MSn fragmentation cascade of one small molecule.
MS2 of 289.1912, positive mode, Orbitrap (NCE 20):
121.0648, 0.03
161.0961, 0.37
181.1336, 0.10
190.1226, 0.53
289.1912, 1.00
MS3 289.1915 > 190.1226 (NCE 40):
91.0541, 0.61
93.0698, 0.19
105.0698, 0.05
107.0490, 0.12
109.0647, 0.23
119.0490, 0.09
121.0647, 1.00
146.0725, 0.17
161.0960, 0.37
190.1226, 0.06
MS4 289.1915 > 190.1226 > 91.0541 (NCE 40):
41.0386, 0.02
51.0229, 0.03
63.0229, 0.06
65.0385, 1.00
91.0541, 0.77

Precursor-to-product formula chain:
C17H25N2O2+ -(C5H9NO)-> C12H16NO+ -(C5H9NO)-> C7H7+
Q: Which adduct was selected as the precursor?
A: [M+H]+
Q: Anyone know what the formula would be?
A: C17H24N2O2
Q: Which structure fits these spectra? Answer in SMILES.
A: COc1ccccc1C1CCCN1CC(=O)NCC1CC1
